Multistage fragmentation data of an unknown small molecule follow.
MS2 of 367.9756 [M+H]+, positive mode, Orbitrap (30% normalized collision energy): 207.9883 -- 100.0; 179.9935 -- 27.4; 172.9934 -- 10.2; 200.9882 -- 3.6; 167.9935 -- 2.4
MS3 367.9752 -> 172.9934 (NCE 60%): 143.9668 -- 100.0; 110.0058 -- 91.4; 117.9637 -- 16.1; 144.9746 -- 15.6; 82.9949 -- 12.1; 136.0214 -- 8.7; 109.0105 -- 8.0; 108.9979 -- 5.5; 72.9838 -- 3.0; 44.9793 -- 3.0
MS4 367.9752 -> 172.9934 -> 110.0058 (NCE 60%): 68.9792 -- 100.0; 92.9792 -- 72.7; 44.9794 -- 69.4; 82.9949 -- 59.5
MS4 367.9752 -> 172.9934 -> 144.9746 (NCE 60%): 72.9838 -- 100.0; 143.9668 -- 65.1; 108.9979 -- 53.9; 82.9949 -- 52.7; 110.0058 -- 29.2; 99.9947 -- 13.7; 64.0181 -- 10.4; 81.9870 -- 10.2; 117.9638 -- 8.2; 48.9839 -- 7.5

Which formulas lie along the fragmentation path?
C14H11ClN3OS3+ -(C8H5NOS2)-> C6H6ClN2S+ -(CH2ClN)-> C5H4NS+
C14H11ClN3OS3+ -(C8H5NOS2)-> C6H6ClN2S+ -(CH2N)-> C5H4ClNS+
formula: C14H10ClN3OS3
name: 2-(1,3-benzothiazol-2-ylsulfanyl)-N'-[(E)-(5-chlorothiophen-2-yl)methylidene]acetohydrazide
smiles: O=C(CSc1nc2ccccc2s1)NN=Cc1ccc(Cl)s1
